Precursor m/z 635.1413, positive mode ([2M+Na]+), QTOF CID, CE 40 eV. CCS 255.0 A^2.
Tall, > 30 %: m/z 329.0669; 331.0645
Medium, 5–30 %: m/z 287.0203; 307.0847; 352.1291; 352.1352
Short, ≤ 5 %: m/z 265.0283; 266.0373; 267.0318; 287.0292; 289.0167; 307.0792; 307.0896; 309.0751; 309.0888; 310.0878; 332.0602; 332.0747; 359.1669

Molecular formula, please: C15H15ClN2O3
Predicted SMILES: CC(C)OC(=O)c1ccn(Cc2ccc(Cl)cn2)c(=O)c1
